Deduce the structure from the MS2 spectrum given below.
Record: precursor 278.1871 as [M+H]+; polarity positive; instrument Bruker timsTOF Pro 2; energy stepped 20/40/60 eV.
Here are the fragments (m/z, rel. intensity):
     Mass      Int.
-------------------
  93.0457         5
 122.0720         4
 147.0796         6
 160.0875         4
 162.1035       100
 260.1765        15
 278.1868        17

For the [M+H]+ case the neutral comes to 278.1871 - 1.0073 = 277.1798 Da.
Of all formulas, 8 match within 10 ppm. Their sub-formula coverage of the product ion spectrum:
C12H24FN3O3 -1.2 ppm, 96%
C15H23N3O2 +2.9 ppm, 100%
C13H28NO3P -3.1 ppm, 96%
C8H20FN9O +8.4 ppm, 100%
Result: C15H23N3O2 (+2.9 ppm, RDBE 6). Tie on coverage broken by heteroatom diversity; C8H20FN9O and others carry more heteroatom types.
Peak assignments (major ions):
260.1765 C15H22N3O+, loss of water (H2O)
162.1035 C9H12N3+, loss of C6H12O2
160.0875 C9H10N3+, loss of C6H14O2
147.0796 C10H11O+, loss of C5H13N3O
93.0457 C5H5N2+, loss of C10H19NO2
Assign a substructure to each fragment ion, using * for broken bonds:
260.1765 *C1(C)CCOCC1C1CCCN1c1nccc(C)n1
162.1035 *C1CCCN1c1nccc(C)n1
160.0875 *C1CCCN1c1nccc(C)n1
93.0457 *c1nccc(C)n1
It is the C15H23N3O2 compound drawn as Cc1ccnc(N2CCCC2C2COCCC2(C)O)n1.
